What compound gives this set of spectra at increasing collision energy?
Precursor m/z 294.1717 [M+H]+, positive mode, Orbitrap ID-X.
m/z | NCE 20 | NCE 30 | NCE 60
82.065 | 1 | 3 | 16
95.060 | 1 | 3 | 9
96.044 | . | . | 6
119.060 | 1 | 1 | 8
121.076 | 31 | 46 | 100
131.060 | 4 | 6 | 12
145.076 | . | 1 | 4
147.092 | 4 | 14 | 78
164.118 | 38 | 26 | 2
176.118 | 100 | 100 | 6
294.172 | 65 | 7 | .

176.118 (C10H14N3+) rules the low-energy spectrum, and 121.076 (C7H9N2+) rules the high-energy one.
Fragments	176.118 C10H14N3+, 164.118 C9H14N3+, 147.092 C9H11N2+, 131.060 C8H7N2+, 121.076 C7H9N2+, 82.065 C5H8N+
Formula	C17H19N5
Class	Organoheterocyclic compounds > Diazinanes > Piperazines
Smiles	c1ccc(N2CCN(Cc3nc4ccccc4[nH]3)CC2)nc1
